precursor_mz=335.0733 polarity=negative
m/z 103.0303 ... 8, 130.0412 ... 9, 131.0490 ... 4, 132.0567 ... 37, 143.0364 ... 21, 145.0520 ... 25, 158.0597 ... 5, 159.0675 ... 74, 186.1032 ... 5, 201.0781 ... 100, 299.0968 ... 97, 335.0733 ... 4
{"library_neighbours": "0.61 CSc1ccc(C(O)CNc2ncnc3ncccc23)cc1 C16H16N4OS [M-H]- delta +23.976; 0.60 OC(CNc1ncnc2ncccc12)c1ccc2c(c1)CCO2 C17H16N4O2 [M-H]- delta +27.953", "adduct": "[M+Cl]-", "formula": "C15H16N4OS", "smiles": "CC(O)(CNc1ncnc2cnccc12)Cc1ccsc1", "instrument": "Orbitrap ID-X, MSn scans merged into one pseudo-MS2", "collision_energy": "merged NCE 15/20/40/60"}
